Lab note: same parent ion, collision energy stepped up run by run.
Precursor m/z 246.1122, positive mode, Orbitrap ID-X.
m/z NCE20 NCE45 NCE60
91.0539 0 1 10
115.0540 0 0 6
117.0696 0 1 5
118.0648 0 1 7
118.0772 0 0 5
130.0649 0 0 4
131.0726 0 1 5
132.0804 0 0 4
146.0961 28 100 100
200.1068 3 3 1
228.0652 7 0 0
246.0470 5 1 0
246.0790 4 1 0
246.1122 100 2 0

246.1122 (C14H16NO3+) rules the low-energy spectrum, and 146.0961 (C10H12N+) rules the high-energy one.
{"adduct": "[M+H]+", "fragments": "146.0961 C10H12N+, 91.0539 C7H7+", "formula": "C14H15NO3", "name": "1-(2,3-dihydro-1H-inden-5-yl)-5-oxopyrrolidine-3-carboxylic acid", "smiles": "O=C(O)C1CC(=O)N(c2ccc3c(c2)CCC3)C1"}
